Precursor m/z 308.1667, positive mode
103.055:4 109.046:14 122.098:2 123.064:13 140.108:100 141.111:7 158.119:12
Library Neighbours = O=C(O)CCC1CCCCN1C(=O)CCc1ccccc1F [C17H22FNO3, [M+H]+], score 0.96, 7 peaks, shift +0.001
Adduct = [M+H]+
Formula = C17H22FNO3
Fragments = 158.119 C8H16NO2+, 140.108 C8H14NO+, 109.046 C7H6F+
Diagnostic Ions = 109.046 = fluorobenzyl
Name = 3-{1-[3-(4-fluorophenyl)propanoyl]piperidin-2-yl}propanoic acid
Smiles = O=C(O)CCC1CCCCN1C(=O)CCc1ccc(F)cc1
Instrument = Bruker timsTOF Pro 2
Collision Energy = 40 eV
